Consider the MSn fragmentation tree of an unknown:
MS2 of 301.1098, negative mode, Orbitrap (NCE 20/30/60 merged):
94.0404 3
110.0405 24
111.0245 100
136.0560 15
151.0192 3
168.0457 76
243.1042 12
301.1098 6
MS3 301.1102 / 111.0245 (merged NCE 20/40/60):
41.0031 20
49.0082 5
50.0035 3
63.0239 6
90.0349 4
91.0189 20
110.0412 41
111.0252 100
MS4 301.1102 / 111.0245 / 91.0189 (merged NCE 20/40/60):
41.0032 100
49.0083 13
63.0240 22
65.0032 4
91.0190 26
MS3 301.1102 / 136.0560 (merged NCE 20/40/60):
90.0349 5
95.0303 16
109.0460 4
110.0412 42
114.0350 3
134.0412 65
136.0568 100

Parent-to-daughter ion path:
C15H14FN4O2-, minus C7H7N3O2 gives C8H7FN-
What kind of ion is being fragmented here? [M-H]-. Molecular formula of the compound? C15H15FN4O2. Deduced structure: c1cc(OCC(=O)NC2CN(c3cnccn3)C2)ccc1F.
